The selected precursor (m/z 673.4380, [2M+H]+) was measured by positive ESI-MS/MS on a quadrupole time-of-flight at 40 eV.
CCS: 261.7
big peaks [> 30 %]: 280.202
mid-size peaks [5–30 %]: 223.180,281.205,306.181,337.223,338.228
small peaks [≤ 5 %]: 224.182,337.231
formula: C17H28N4O3
fragments: 337.223 C17H29N4O3+; 306.181 C16H24N3O3+; 280.202 C15H26N3O2+; 223.180 C13H23N2O+
smiles: CNC(=O)NCC(=O)N1CCC2(CC1)CC2C(=O)N1CCCCC1
